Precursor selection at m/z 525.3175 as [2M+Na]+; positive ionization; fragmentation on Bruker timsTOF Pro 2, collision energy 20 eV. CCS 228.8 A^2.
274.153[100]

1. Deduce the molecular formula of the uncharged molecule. C13H21N3O2
2. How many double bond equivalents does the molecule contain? 5
